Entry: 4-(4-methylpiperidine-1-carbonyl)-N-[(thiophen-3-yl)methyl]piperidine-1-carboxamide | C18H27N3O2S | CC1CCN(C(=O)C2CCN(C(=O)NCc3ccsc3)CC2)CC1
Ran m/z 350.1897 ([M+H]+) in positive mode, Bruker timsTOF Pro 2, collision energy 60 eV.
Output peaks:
peak 67.054 5
peak 69.070 4
peak 82.065 10
peak 83.086 27
peak 84.081 22
peak 94.066 6
peak 96.080 4
peak 97.011 100
peak 97.066 5
peak 98.097 13
peak 99.007 6
peak 100.112 40
peak 112.076 16
peak 124.076 3
peak 126.092 26
peak 138.128 9
peak 166.123 6
peak 166.160 4
peak 194.155 76
peak 237.160 9
CCS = 183.8
